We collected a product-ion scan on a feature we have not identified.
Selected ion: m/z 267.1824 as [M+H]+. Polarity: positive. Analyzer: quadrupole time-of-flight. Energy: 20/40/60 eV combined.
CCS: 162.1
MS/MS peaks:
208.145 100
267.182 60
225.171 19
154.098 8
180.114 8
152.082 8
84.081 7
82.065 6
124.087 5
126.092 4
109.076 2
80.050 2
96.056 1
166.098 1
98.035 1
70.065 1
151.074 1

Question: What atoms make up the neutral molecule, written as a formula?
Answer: C13H22N4O2
Question: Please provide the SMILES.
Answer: CC(=O)NC1CCCN(c2noc(C(C)(C)C)n2)C1
